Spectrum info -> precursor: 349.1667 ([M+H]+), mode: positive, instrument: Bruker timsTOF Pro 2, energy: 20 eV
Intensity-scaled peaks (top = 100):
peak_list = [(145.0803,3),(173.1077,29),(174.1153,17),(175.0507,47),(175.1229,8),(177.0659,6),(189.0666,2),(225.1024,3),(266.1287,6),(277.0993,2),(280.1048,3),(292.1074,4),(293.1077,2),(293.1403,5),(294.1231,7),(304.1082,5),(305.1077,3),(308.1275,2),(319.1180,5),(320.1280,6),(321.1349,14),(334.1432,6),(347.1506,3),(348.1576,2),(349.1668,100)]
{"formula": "C20H20N4O2", "smiles": "CCc1noc2ncc(C(=O)N3CCN(C4CC4)c4ccccc43)cc12"}
